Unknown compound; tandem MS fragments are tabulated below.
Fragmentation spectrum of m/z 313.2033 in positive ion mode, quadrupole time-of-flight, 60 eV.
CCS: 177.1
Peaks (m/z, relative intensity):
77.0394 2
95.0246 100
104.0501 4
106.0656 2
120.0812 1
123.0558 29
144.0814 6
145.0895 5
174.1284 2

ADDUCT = [M+H]+
NEUTRAL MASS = 312.1950
PRECURSOR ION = C18H25N4O+
FRAGMENTS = 145.0895 C10H11N+, 144.0814 C10H10N+, 123.0558 C6H7N2O+, 104.0501 C7H6N+, 95.0246 C4H3N2O+
FORMULA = C18H24N4O
RDBE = 9
NAME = 1-ethyl-N-[(1-phenylpiperidin-4-yl)methyl]-1H-pyrazole-4-carboxamide
SMILES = c1cccc(N2CCC(CNC(=O)c3cnn(CC)c3)CC2)c1
